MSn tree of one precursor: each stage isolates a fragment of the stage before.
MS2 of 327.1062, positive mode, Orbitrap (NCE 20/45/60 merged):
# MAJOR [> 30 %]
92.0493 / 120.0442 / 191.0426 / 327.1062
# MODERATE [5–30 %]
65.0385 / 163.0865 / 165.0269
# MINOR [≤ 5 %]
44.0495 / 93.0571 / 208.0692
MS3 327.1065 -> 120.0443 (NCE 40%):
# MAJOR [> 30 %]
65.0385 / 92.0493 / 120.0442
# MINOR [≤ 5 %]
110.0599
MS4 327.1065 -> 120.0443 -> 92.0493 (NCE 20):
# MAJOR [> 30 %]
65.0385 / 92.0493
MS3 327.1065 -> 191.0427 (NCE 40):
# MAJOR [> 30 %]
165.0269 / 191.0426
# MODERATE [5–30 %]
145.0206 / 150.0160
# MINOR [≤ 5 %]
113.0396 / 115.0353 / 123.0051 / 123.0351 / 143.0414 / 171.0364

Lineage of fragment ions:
C14H14F3N4O2+ -(C7H8F3N3O)-> C7H6NO+ -(CO)-> C6H6N+
C14H14F3N4O2+ -(C7H8N2O)-> C7H6F3N2O+
Q: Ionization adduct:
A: [M+H]+
Q: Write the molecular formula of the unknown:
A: C14H13F3N4O2
Q: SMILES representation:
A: O=C(Cc1cccnc1)NCCn1nc(C(F)(F)F)ccc1=O
